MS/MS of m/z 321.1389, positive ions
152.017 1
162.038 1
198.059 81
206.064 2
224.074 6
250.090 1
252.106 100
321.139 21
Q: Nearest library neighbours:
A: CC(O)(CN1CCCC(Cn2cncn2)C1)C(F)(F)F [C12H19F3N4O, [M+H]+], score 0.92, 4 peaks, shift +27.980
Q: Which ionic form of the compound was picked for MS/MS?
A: [M+H]+
Q: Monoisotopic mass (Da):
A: 320.1307
Q: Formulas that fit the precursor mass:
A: C11H23ClF2N2O4 (+0.6 ppm), C10H23F2N2O5P (+1.1 ppm), C15H20N4O2S (+2.9 ppm); 49 CHNOPSFCl formulas within 10 ppm
Q: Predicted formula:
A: C15H20N4O2S
Q: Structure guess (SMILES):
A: CCS(=O)(=O)c1ccccc1N1CCC(n2ccnn2)CC1
Q: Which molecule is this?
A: 1-[2-(ethanesulfonyl)phenyl]-4-(1H-1,2,3-triazol-1-yl)piperidine
Q: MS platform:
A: Bruker timsTOF Pro 2
Q: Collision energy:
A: 20 eV
Q: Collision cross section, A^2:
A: 167.9
